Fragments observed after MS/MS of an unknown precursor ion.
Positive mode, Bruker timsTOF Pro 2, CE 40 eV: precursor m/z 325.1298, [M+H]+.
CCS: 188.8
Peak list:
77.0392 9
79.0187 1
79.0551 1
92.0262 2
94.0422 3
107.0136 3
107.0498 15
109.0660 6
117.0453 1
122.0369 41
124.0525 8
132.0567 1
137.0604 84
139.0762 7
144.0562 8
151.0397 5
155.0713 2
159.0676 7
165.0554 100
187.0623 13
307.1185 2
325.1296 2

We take [M+H]+, so the intact neutral weighs 325.1298 - 1.0073 = 324.1225 Da.
Elemental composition C17H16N4O3 (+0.9 ppm, RDBE 12), picked from 52 formulas within 10 ppm.
Fragment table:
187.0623 C9H7N4O+, loss of C8H10O2
165.0554 C9H9O3+, loss of C8H8N4
144.0562 C8H6N3+, loss of C9H11NO3
139.0762 C8H11O2+, loss of C9H6N4O
137.0604 C8H9O2+, loss of C9H8N4O
107.0498 C7H7O+, loss of C10H10N4O2
77.0392 C6H5+, loss of C11H12N4O3; phenyl
So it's COc1cc(OC)cc(C(=O)Nc2cccc(-c3nnc[nH]3)c2)c1, which fits C17H16N4O3.
